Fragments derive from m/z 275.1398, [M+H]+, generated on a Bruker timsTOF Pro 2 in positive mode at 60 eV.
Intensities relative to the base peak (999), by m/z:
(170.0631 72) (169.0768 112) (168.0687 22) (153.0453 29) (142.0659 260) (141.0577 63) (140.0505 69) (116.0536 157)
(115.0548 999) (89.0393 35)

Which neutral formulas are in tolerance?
C12H19FN2O4 (-1.3 ppm), C15H18N2O3 (+2.8 ppm), C13H15FN6 (-6.2 ppm); 19 CHNOPSFCl formulas within 10 ppm
Molecular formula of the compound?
C15H18N2O3
Fragment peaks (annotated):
169.0768 C11H9N2+, 142.0659 C10H8N+, 140.0505 C10H6N+
Report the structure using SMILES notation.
Cc1ccc2cccc(C(=O)NC(C)(CO)CO)c2n1
